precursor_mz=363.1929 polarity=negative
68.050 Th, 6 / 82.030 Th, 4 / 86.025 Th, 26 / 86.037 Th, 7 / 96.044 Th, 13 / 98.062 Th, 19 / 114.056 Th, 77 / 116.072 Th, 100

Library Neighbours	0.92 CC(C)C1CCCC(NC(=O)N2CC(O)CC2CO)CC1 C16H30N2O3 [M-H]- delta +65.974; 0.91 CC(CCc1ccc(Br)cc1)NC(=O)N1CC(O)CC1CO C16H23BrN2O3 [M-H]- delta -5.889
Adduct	[M+HCOO]-
Formula	C18H26N2O3
Fragments	116.072 C5H10NO2-; 114.056 C5H8NO2-; 98.062 C5H8NO-; 96.044 C5H6NO-; 86.025 C3H4NO2-
Groups	alcohol; urea; benzene ring; pyrrolidine
Smiles	O=C(NC1CCCC(c2ccccc2)C1)N1CC(O)CC1CO
Name	(2S,4S)-4-hydroxy-2-(hydroxymethyl)-N-(3-phenylcyclohexyl)pyrrolidine-1-carboxamide
Instrument	Bruker timsTOF Pro 2
Collision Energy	60 eV
Ccs	189.1
